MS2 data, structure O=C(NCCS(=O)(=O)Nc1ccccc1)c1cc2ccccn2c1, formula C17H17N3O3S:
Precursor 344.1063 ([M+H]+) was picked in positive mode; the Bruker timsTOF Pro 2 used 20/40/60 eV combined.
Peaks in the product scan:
peaks <- data.frame(peak_mz = c(144.0449, 116.0499, 89.0387, 251.0485, 187.0873, 344.1064, 118.0653),
  I = c(999, 445, 99, 98, 58, 44, 31))
CCS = 183.6
